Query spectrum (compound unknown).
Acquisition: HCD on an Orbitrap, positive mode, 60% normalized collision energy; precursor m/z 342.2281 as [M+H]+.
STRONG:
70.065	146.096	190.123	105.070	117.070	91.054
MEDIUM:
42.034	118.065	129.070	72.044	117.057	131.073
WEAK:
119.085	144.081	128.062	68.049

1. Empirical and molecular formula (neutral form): C19H27N5O
2. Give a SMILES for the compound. CC(c1nnnn1C1CCCCC1)N1CCOC(c2ccccc2)C1
